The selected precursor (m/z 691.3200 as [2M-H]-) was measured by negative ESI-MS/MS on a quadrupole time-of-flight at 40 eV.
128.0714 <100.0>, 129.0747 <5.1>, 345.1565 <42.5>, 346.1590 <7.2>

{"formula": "C17H22N4O4", "precursor_ion": "C34H43N8O8-", "fragments": "345.1565 C17H21N4O4-; 128.0714 C6H10NO2-", "smiles": "COc1ccc2c(c1)nc(CNC(=O)N1CCCC(C(=O)O)C1)n2C"}
